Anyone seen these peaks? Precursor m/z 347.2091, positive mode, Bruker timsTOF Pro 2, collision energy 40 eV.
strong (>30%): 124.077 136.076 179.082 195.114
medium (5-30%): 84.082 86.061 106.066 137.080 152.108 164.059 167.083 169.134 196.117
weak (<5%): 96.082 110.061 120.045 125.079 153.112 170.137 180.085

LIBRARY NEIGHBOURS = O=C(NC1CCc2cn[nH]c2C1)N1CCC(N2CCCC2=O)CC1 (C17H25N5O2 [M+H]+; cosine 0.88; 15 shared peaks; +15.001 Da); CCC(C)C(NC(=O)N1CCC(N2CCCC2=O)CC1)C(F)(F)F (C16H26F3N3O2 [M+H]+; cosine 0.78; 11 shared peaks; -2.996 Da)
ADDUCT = [M+H]+
FORMULA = C18H26N4O3
FRAGMENTS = 195.114 C10H15N2O2+; 136.076 C8H10NO+; 124.077 C7H10NO+
GROUPS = lactam; methoxy; urea; pyridine; piperidine
SMILES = COc1cnccc1C(C)NC(=O)N1CCC(N2CCCC2=O)CC1
